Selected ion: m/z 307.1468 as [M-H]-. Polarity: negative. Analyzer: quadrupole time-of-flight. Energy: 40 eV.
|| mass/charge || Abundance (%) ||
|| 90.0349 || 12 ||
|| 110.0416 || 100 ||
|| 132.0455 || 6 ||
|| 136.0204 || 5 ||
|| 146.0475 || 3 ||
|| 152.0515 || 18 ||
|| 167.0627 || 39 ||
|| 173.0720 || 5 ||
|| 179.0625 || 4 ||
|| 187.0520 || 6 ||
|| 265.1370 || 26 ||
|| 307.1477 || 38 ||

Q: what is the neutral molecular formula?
C16H21FN2O3
Connectivity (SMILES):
CC(=O)Nc1ccc(F)c(C(=O)N(C)CC2CCCCO2)c1
